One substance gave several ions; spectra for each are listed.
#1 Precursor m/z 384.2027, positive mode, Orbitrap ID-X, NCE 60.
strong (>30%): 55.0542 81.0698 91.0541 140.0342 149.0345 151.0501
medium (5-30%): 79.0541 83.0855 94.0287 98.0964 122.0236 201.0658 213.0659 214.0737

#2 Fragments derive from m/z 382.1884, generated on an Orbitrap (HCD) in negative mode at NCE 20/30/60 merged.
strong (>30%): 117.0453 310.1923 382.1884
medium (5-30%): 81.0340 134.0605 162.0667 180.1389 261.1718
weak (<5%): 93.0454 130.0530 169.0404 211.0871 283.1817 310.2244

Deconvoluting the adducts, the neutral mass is 383.1954 from 384.2027 as [M+H]+; 383.1957 from 382.1884 as [M-H]-.
- Assigned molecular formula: C20H25N5O3
- Which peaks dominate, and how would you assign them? from the [M-H]- precursor, 261.1718 C14H21N4O-, 180.1389 C11H18NO-, 162.0667 C8H8N3O-, 117.0453 C7H5N2-, 81.0340 C5H5O-
- Structure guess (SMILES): C(=O)(C(Cc1cn(-c2cncc(C(=O)O)c2)nn1)C1CC1)N1CCCC(C)C1
